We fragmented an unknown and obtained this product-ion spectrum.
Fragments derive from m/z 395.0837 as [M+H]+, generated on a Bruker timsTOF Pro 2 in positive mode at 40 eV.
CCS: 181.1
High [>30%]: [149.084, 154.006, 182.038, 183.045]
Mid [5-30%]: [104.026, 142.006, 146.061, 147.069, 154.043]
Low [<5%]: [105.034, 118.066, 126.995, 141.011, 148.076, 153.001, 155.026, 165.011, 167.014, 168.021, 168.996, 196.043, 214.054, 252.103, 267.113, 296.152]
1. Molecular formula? C18H19ClN2O4S
2. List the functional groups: amide; aniline nitrogen; sulfonamide; benzene ring; aryl chloride
3. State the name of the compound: 3-[(8-chloro-2-methyl-3,4-dihydro-2H-1,4-benzoxazin-4-yl)sulfonyl]-N,N-dimethylbenzamide
4. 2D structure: CC1CN(S(=O)(=O)c2cccc(C(=O)N(C)C)c2)c2cccc(Cl)c2O1
